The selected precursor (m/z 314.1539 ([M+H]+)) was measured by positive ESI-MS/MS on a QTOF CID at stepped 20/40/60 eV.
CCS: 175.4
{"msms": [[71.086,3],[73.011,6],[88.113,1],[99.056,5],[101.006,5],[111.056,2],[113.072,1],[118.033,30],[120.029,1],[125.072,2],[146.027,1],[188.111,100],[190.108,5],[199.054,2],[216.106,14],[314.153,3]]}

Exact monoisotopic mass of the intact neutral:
313.1460
Assigned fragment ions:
216.106 C10H18NO2S+, 188.111 C9H18NOS+, 118.033 C4H8NOS+
Identify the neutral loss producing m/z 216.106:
C4H6N2O
What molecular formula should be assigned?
C14H23N3O3S
Predicted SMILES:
Cc1cc(NC(=O)C(C)SCC(=O)NC(C)C(C)C)no1
